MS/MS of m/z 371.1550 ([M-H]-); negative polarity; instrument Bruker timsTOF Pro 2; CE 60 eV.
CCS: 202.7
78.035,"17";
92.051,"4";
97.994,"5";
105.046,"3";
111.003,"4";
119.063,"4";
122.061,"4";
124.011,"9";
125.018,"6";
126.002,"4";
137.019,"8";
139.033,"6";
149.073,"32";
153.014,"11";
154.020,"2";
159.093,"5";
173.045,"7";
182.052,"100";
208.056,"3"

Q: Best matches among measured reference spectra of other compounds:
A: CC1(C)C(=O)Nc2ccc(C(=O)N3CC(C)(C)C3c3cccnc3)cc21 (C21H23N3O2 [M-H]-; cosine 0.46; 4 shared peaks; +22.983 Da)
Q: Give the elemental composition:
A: C19H24N4O2S
Q: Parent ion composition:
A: C19H23N4O2S-
Q: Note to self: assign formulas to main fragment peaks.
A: 182.052 C8H10N2OS-; 153.014 C6H5N2OS-; 149.073 C8H9N2O-; 139.033 C6H7N2S-; 137.019 C6H5N2S-; 125.018 C5H5N2S-; 124.011 C5H4N2S-; 78.035 C5H4N-
Q: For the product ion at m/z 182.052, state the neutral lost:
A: C11H13N2O
Q: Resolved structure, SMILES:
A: CC1(C)CN(C(=O)Nc2ncc(C3CCOCC3)s2)C1c1ccncc1
